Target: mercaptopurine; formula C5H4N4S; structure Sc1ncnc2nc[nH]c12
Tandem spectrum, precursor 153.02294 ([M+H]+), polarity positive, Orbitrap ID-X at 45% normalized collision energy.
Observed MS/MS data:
48.00259	2
67.02874	6
71.98991	2
92.02399	14
94.03966	3
99.00085	6
119.03495	100	C5H3N4+
126.01177	19
153.02280	26	C5H5N4S+
